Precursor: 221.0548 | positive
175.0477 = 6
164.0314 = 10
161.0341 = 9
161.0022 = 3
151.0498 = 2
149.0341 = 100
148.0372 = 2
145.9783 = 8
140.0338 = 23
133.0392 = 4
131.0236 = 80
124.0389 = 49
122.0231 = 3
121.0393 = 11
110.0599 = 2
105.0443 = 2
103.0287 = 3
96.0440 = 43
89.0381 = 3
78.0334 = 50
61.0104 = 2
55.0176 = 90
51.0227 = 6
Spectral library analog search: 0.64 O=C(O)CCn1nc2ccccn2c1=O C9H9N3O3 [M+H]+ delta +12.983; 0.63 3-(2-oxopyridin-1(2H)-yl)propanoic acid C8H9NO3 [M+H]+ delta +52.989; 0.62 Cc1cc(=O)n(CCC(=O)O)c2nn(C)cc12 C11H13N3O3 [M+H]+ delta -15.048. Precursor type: [M+H]+. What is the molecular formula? C10H8N2O4. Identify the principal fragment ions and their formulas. 149.0341 C7H5N2O2+, 131.0236 C7H3N2O+, 121.0393 C6H5N2O+, 78.0334 C5H4N+, 55.0176 C3H3O+. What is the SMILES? C1(=O)c2ncccc2C(=O)N1CCC(=O)O. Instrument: Orbitrap ID-X. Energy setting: 60% (normalized).
